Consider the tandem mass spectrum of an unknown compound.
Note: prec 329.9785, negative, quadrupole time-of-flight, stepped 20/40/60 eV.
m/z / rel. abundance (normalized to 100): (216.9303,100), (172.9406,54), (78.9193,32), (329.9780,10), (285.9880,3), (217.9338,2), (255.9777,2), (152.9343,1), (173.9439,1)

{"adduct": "[M-H]-", "neutral_mass": "330.9855", "precursor_ion": "C12H10BrFNO4-", "formula": "C12H11BrFNO4", "smiles": "O=C(O)C1COCCN1C(=O)c1ccc(Br)c(F)c1"}
